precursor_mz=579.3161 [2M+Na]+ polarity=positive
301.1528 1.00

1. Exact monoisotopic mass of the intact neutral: 278.1630
2. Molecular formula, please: C15H22N2O3
3. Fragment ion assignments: 301.1528 C15H22N2NaO3+
4. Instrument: Bruker timsTOF Pro 2
5. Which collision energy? 20 eV
6. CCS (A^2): 247.9
